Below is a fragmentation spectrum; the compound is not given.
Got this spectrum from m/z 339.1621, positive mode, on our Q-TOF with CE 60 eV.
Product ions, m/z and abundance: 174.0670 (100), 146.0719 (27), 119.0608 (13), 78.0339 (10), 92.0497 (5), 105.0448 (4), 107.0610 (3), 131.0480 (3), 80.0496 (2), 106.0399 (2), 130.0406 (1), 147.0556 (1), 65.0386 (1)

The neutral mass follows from [M+H]+ as 339.1621 - 1.0073 = 338.1548 Da.
Mass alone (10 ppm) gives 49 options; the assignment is C19H19FN4O, error +1.6 ppm, RDBE 12.
So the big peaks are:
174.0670 C9H8N3O+, loss of C10H12FN
78.0339 C5H4N+, loss of C14H16FN3O
These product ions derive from Cc1cc(C)n2ncc(C(=O)N3CCCC3c3ccc(F)cc3)c2n1, molecular formula C19H19FN4O.
